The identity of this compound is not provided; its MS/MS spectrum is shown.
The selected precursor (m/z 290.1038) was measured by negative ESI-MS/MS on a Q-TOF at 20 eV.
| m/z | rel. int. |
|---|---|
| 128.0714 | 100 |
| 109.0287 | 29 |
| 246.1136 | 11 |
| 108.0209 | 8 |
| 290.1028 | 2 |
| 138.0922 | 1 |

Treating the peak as [M-H]- leaves a neutral of 290.1038 + 1.0073 = 291.1111 Da.
A 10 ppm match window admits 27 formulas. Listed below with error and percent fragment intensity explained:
C8H17N7O3S -1.0 ppm, 100%
C15H17NO5 +1.4 ppm, 100%
C12H18FNO6 -2.5 ppm, 100%
C10H18ClN5O3 +4.3 ppm, 100%
C9H18N5O4P +4.9 ppm, 100%
Parsimony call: C15H17NO5 (+1.4 ppm, RDBE 8) beats C8H17N7O3S, which covers the fragments equally but needs more heteroatom kinds.
Annotated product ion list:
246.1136 C14H16NO3-, loss of carbon dioxide (CO2)
128.0714 C6H10NO2-, loss of C9H6O3
109.0287 C6H5O2-, loss of C9H11NO3
108.0209 C6H4O2-, loss of C9H12NO3
Annotated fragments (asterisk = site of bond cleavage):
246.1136 *CN(CC1CC1)C(=O)C1COc2ccccc2O1
128.0714 *N(CC(=O)O)CC1CC1
109.0287 *Oc1ccccc1O*
108.0209 *Oc1ccccc1O*
Output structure O=C(O)CN(CC1CC1)C(=O)C1COc2ccccc2O1, formula C15H17NO5.
